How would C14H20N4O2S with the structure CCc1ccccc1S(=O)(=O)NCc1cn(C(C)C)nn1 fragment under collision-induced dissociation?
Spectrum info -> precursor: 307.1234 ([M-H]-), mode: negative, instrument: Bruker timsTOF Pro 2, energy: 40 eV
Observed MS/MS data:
184.0433   1000 = C8H10NO2S-;
235.0546   583;
169.0329   492 = C8H9O2S-;
194.0285   134;
105.0708   93 = C8H9-;
121.0654   46;
109.0754   44 = C6H9N2-;
110.0709   35 = C5H8N3-;
77.9660   25 = NO2S-
